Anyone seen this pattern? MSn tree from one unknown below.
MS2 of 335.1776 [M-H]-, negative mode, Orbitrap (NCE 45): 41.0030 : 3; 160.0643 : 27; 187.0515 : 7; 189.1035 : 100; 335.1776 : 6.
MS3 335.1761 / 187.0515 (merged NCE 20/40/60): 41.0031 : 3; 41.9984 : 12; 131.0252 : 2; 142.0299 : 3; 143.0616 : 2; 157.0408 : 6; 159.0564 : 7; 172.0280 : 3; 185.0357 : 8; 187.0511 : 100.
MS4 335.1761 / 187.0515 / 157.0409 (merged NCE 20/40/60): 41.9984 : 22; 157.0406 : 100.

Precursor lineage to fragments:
C21H23N2O2-, minus C11H16 gives C10H7N2O2-, minus CH2O gives C9H5N2O-
- Which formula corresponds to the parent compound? C21H24N2O2
- Can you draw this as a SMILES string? C1Cc2cc(NC(=O)CCCc3ccccc3)ccc2N(CC)C1=O
